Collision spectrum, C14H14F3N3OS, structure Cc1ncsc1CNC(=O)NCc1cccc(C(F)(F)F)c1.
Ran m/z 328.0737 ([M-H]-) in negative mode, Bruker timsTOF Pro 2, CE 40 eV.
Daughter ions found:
strong (>30%): 70.9959 98.0075 [C4H4NS-] 145.0281 [C7H4F3-]
medium (5-30%): 126.0005 [C5H4NOS-] 127.0330 [C5H7N2S-] 154.0466 [C8H6F2N-] 200.0334 [C9H5F3NO-]
weak (<5%): 100.0231 [C4H6NS-] 100.0251 127.0405 172.0386 [C8H5F3N-]
Ion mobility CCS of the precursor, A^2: 175.2
